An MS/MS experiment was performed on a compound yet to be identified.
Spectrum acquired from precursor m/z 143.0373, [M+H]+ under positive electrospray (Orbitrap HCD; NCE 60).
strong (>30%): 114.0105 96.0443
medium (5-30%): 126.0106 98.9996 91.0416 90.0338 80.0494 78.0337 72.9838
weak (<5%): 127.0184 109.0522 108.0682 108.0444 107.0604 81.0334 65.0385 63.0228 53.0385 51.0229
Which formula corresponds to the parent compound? C6H7ClN2. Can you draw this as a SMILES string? NCc1ccnc(Cl)c1.
